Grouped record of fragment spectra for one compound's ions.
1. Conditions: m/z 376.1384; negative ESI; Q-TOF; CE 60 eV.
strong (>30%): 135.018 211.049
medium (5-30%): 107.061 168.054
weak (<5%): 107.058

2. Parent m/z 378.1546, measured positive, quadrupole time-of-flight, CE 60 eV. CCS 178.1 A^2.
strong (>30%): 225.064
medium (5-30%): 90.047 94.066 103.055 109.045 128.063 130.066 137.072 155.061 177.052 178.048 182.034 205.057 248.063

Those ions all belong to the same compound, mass 377.1457 from 376.1384 as [M-H]-; 377.1473 from 378.1546 as [M+H]+.
Which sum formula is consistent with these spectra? C18H18F3N5O. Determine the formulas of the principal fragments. from the [M+H]+ precursor, 248.063 C12H8F2N3O+; 225.064 C11H8F3N2+; 205.057 C11H7F2N2+; 137.072 C7H9N2O+; 94.066 C6H8N+. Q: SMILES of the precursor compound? N#CC1CCN(C(=O)NCc2ccc(-n3ccc(C(F)(F)F)n3)cc2)CC1.
